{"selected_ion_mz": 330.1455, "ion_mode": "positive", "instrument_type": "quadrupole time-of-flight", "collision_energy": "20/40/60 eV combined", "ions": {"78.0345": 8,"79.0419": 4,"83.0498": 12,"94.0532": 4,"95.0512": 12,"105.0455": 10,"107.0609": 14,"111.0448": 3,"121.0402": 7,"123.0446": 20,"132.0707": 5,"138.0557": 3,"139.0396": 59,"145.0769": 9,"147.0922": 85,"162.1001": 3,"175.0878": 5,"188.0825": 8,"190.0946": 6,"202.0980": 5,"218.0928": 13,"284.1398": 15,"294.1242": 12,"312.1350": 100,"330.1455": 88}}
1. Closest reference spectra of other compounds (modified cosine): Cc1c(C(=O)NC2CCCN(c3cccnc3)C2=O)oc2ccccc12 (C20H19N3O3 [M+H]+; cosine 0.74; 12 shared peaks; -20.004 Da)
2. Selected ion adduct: [M+H]+
3. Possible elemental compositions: C17H19N3O4 (+2.0 ppm), C15H24NO5P (-3.0 ppm), C18H20FN3S (+6.2 ppm), C8H18F3N9S (+7.4 ppm), C14H23N3O4S (-8.2 ppm); 46 CHNOPSFCl formulas within 10 ppm
4. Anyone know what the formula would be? C17H19N3O4
5. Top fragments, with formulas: 312.1350 C17H18N3O3+; 284.1398 C16H18N3O2+; 147.0922 C9H11N2+; 139.0396 C7H7O3+; 123.0446 C7H7O2+
6. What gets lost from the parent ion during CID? H2O (water) to 312.1350
7. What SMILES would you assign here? Cc1cc(CO)oc1C(=O)NC1CCCN(c2cccnc2)C1=O
